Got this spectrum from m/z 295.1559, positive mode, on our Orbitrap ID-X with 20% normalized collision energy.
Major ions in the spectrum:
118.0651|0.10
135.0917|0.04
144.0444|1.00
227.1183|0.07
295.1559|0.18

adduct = [M+H]+
neutral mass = 294.1481
formula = C17H18N4O
fragments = 227.1183 C14H15N2O+, 144.0444 C9H6NO+, 118.0651 C8H8N+
smiles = O=C(NC1CC(Cn2cccn2)C1)c1cc2ccccn2c1
